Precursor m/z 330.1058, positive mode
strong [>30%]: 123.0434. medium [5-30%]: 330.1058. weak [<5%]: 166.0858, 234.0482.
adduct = [M+H]+
formula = C14H14F3N3O3
smiles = C(=O)(NCCn1nc(C(F)(F)F)ccc1=O)c1cc(C)oc1C
instrument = Orbitrap ID-X
collision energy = NCE 20
